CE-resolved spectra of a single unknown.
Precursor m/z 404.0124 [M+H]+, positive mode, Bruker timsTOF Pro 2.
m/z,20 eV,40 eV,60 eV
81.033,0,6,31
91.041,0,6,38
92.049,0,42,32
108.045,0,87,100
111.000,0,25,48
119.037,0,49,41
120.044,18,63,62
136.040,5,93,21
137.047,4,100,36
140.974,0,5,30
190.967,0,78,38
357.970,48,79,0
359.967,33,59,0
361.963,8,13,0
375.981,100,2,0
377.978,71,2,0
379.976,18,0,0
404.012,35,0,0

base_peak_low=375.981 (C14H12Cl2NO5S+); base_peak_high=108.045 (C6H6NO+)
1. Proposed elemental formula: C16H15Cl2NO5S
2. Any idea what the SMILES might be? O(C)c1c(S(=O)(=O)Nc2ccc(C(=O)OCC)cc2)ccc(Cl)c1Cl
